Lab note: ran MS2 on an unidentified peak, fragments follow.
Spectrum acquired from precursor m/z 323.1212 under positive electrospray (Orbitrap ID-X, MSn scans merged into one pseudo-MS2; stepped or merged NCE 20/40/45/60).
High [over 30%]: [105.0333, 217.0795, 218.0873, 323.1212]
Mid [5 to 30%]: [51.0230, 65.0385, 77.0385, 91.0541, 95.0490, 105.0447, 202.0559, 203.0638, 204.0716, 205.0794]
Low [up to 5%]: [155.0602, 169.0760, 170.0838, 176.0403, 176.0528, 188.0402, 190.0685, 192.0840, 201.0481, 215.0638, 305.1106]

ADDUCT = [M+H]+
FORMULA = C19H18N2OS
SMILES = Cc1nc(SCC(=O)c2ccccc2)c(C#N)c2c1CCCC2
NAME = 1-methyl-3-[(2-oxo-2-phenylethyl)sulfanyl]-5,6,7,8-tetrahydro-4-isoquinolinecarbonitrile
